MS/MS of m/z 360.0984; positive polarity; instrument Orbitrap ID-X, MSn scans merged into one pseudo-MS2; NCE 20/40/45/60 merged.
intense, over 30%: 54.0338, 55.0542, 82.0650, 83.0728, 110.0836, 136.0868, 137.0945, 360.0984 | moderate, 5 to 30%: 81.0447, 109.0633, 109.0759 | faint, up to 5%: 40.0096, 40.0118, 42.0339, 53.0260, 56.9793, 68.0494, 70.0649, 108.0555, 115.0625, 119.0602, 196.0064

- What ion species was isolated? [M+H]+
- MolecularFormula: C15H16F3N3O2S
- Formula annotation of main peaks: 137.0945 C7H11N3+, 136.0868 C7H10N3+, 110.0836 C6H10N2+
- Please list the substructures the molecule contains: sulfonamide; benzene ring; pyrazole; trifluoromethyl
- Best-matching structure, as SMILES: O=S(=O)(Nc1cnn2c1CCCC2)c1ccc(CC(F)(F)F)cc1
